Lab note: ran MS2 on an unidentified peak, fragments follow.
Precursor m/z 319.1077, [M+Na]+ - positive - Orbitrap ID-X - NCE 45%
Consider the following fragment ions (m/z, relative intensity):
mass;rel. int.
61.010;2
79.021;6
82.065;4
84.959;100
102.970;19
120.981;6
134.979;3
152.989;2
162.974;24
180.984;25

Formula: C14H20N2O3S
Groups: ester, amide, methoxy, thiazole
Smiles: COC(=O)c1nc(CCNC(=O)C(C)C2CC2)sc1C
